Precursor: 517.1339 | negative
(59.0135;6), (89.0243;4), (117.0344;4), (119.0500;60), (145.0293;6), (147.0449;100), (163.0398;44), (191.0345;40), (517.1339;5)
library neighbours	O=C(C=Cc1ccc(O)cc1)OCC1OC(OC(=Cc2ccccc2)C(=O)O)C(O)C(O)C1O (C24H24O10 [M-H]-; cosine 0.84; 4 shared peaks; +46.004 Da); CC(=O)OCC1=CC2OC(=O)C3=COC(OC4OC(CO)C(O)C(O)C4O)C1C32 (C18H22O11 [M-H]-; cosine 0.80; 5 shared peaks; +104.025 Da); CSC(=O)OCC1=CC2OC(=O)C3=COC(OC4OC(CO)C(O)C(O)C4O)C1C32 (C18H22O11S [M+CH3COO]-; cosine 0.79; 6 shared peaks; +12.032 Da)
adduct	[M-H]-
neutral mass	518.1424
candidate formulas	C17H31Cl2F3N2O8 (+0.4 ppm), C14H28ClFN10O4S2 (+0.5 ppm), C18H31O15P (+2.2 ppm), C25H26O12 (-2.4 ppm), C17H34Cl2F2N2O7S (-3.9 ppm); 278 CHNOPSFCl formulas within 5 ppm
formula	C25H26O12
precursor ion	C25H25O12-
rdbe	13
class	Cinnamic acids and derivatives
np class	Terpenoids > Monoterpenoids > Iridoids monoterpenoids
groups	ester; lactone; phenol; alcohol; glycoside; benzene ring
smiles	O=C(C=Cc1ccc(O)cc1)OCC1=CC2OC(=O)C3=COC(OC4OC(CO)C(O)C(O)C4O)C1C32
name	10-O-Coumaroyl-10-O-deacetylasperuloside
reported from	Daphniphyllum himalense, Daphniphyllum himalaense, Daphniphyllum angustifolium
instrument	Orbitrap ID-X
collision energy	NCE 20/30/60 merged
